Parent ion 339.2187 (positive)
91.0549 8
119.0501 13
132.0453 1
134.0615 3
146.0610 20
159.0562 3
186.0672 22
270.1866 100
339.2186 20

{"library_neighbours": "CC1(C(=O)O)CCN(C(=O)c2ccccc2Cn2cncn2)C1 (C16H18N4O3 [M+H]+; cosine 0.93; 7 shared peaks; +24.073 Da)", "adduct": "[M+H]+", "neutral_mass": "338.2107", "formula": "C20H26N4O", "precursor_ion": "C20H27N4O+", "fragments": "270.1866 C18H24NO+; 186.0672 C10H8N3O+; 146.0610 C9H8NO+", "smiles": "O=C(c1ccccc1Cn1cncn1)N1CCC2(CCCCC2)CC1", "name": "3-{2-[(1H-1,2,4-triazol-1-yl)methyl]benzoyl}-3-azaspiro[5.5]undecane", "instrument": "Bruker timsTOF Pro 2", "collision_energy": "stepped 20/40/60 eV", "ccs": "190.1"}
